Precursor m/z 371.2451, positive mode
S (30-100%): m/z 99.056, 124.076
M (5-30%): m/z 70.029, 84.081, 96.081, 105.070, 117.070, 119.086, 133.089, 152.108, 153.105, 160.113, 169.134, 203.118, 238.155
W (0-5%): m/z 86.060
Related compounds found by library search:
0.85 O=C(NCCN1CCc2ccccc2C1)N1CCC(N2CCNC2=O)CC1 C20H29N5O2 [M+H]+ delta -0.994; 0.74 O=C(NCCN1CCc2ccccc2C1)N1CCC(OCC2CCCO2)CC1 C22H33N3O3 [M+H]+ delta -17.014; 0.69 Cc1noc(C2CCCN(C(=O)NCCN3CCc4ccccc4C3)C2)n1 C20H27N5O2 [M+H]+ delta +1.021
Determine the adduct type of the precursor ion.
[M+H]+
Formula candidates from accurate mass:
C12H32FN8O2P (+2.3 ppm), C21H30N4O2 (+2.6 ppm), C17H36ClFN2O3 (-5.5 ppm), C16H30F4N4O (+6.1 ppm), C18H36F2O3S (+6.8 ppm); 36 CHNOPSFCl formulas within 10 ppm
Formula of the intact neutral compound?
C21H30N4O2
Formula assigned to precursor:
C21H31N4O2+
Label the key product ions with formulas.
203.118 C12H15N2O+, 152.108 C9H14NO+, 124.076 C7H10NO+, 119.086 C9H11+, 99.056 C4H7N2O+
Annotation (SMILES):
O=C(NCCN1CCc2ccccc2C1)N1CCC(N2CCCC2=O)CC1
MS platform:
Bruker timsTOF Pro 2
Collision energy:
60 eV
CCS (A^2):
185.1
